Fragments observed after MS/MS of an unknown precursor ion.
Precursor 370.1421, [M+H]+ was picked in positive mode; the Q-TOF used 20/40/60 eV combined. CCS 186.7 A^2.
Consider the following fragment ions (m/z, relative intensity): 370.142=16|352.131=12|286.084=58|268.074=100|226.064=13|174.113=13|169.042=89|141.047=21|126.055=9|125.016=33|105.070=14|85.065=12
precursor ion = C18H25ClNO5+
formula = C18H24ClNO5
groups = carboxylic acid; amide; benzene ring; aryl chloride
smiles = Cc1cc(OC(C)C(=O)N(CCC(=O)O)C2CCOCC2)ccc1Cl
